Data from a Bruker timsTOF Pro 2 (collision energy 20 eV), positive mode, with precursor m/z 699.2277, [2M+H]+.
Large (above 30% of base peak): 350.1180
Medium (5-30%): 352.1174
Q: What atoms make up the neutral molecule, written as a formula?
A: C16H19N3O4S
Q: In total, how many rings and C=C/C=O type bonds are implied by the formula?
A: 9
